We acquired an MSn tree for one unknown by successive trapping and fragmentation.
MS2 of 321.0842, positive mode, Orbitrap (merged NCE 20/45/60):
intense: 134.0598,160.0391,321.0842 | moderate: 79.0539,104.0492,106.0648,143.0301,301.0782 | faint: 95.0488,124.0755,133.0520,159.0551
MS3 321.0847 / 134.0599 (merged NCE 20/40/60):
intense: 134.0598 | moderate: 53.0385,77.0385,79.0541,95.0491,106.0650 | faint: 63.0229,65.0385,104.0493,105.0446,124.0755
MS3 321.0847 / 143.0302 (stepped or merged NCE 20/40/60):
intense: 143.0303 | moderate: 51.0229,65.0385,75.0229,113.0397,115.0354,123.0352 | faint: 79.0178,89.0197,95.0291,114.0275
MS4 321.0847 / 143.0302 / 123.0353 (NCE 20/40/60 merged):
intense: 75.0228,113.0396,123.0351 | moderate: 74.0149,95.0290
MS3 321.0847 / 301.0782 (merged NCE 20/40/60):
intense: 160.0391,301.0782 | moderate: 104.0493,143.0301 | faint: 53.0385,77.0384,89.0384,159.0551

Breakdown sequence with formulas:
C16H12F3N2O2+, minus C8H4F3NO gives C8H8NO+
C16H12F3N2O2+, minus FH gives C16H11F2N2O2+
State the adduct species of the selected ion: [M+H]+
What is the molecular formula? C16H11F3N2O2
Which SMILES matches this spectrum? N(C(=O)c1cc2nc(C)ccc2o1)c1ccc(C(F)(F)F)cc1
